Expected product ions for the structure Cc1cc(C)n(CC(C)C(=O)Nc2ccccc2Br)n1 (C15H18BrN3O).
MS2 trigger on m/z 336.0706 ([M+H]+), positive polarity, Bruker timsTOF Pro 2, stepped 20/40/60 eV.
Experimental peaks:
69.034 (11) / 91.042 (3) / 97.076 (6) / 109.076 (10) / 119.037 (3) / 146.060 (3) / 165.103 (100) / 169.961 (4) / 240.002 (8) / 336.071 (7)
Ion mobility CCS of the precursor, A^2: 168.9
